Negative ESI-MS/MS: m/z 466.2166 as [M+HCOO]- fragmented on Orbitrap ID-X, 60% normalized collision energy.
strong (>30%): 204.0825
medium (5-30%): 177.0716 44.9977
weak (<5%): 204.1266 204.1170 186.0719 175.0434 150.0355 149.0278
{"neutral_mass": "421.2177", "precursor_ion": "C23H30F2N3O5-", "fragments": "204.0825 C12H11FNO-, 177.0716 C11H10FO-", "formula": "C22H29F2N3O3", "rdbe": "9", "groups": "amide; lactam; tertiary amine; benzene ring; morpholine; aryl fluoride", "smiles": "O=C1CC(NC(=O)C2(c3ccc(F)cc3F)CCCC2)CN1CCN1CCOCC1"}
